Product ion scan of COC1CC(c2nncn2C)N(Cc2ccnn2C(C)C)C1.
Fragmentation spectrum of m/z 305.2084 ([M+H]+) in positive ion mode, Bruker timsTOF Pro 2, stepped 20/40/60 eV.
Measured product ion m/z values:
+++ [> 30 %]: 81.0453 [C4H5N2+] 123.0925 [C7H11N2+] 222.1608 [C12H20N3O+]
CCS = 167.9
